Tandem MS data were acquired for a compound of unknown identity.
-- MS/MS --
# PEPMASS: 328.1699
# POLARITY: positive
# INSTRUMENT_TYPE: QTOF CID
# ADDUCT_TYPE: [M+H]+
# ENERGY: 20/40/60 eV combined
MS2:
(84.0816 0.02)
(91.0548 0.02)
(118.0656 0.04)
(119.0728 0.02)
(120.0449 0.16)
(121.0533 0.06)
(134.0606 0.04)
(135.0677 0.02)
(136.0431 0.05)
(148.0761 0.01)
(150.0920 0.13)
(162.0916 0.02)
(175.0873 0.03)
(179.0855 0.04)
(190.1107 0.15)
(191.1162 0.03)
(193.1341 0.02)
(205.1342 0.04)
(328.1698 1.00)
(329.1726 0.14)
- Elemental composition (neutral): C15H25N3O3S
- What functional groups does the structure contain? methoxy, tertiary amine, aniline nitrogen, sulfonamide, benzene ring, piperazine
- Structure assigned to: N-{2-[4-(2-methoxyphenyl)piperazin-1-yl]ethyl}ethane-1-sulfonamide
- SMILES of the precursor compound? C(CNS(=O)(=O)CC)N1CCN(c2ccccc2OC)CC1
